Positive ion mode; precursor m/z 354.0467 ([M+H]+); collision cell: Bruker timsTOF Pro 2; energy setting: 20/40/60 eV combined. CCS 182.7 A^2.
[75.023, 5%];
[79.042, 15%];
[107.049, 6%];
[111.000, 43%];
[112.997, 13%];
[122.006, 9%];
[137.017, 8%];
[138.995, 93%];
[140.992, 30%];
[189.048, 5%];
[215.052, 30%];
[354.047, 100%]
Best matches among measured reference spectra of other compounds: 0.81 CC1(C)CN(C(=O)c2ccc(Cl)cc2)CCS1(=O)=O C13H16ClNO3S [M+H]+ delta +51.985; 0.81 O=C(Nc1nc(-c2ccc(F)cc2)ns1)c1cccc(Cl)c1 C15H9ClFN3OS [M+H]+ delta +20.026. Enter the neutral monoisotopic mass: 353.0390. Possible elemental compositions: C18H12ClN3OS (+1.3 ppm), C10H16ClN5O3S2 (+3.2 ppm), C10H10F3N5O4S (-3.2 ppm), C8H13ClFN9S2 (-3.9 ppm), C11H14ClF5NO2P (+6.6 ppm); 123 CHNOPSFCl formulas within 10 ppm. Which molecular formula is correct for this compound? C18H12ClN3OS. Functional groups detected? amide, benzene ring, pyridine, thiophene, imidazole, aryl chloride. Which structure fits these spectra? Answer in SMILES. O=C(Nc1c(-c2cccs2)nc2ccccn12)c1ccc(Cl)cc1.
